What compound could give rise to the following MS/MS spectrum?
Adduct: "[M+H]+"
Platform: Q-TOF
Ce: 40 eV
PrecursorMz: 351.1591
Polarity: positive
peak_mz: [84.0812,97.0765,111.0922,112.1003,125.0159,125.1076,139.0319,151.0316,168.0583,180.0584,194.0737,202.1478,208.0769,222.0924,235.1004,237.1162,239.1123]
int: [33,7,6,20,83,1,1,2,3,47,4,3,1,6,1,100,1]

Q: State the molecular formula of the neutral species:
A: C17H23ClN4O2
Q: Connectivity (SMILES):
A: C(C)(c1nc(COC)no1)N1CCN(Cc2ccccc2Cl)CC1
